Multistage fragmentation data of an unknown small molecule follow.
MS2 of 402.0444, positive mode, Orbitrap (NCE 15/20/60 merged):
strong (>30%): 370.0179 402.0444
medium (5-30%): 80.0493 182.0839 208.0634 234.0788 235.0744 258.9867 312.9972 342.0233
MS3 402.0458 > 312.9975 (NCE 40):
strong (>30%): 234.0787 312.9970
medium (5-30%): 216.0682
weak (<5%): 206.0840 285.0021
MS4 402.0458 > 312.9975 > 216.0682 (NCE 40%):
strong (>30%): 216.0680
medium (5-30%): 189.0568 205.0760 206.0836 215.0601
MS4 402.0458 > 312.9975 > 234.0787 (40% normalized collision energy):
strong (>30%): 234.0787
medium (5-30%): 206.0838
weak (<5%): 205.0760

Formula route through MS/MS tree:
C18H17BrN3O3+ -(C3H7NO2)-> C15H10BrN2O+ -(Br)-> C15H10N2O+
{"adduct": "[M+H]+", "formula": "C18H16BrN3O3", "smiles": "COC(=O)CCC1N=C(c2ccccn2)c2cc(Br)ccc2NC1=O"}
